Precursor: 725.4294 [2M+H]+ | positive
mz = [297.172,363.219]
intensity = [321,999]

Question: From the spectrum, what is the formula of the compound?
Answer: C22H26N4O
Question: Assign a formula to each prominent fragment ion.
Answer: 363.219 C22H27N4O+, 297.172 C17H21N4O+
Question: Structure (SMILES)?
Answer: Cc1ccc(-c2nnc3n2CCCCC3)cc1NC(=O)C1CC2C=CC1C2
Question: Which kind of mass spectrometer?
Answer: Bruker timsTOF Pro 2
Question: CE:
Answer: 40 eV
Question: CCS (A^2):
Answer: 273.6
